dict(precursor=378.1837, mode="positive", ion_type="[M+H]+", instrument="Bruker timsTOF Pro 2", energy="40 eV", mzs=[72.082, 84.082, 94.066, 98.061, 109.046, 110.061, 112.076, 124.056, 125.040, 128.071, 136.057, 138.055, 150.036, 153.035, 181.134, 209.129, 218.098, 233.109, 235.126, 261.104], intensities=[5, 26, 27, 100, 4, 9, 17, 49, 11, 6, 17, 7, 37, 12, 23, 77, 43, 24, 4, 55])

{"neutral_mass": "377.1751", "candidate_formulas": "C18H29ClFNO4 (-1.3 ppm), C11H29ClFN7O2S (-3.1 ppm), C19H24FN3O4 (+3.6 ppm); 71 CHNOPSFCl formulas within 10 ppm", "formula": "C19H24FN3O4", "fragments": "261.104 C14H14FN2O2+; 233.109 C13H14FN2O+; 218.098 C13H13FNO+; 150.036 C8H5FNO+; 136.057 C8H7FN+; 124.056 C7H7FN+; 98.061 C5H8NO+; 84.082 C5H10N+", "diagnostic_ions": "84.082 = tetrahydropyridinium (piperidine type)", "smiles": "O=C(NC(C(=O)O)c1ccccc1F)C1CCCN(C(=O)N2CCCC2)C1"}
